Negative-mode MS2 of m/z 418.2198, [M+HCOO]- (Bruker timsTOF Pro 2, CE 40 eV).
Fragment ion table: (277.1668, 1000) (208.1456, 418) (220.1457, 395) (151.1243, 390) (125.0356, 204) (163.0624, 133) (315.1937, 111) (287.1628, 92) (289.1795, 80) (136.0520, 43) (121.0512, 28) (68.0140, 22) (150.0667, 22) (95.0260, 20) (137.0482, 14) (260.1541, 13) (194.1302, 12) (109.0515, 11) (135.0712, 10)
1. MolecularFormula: C18H27N7O2
2. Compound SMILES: CCC(CC)n1nc(C(=O)N2Cc3nnc(C)n3CC2C(=O)NC)cc1C
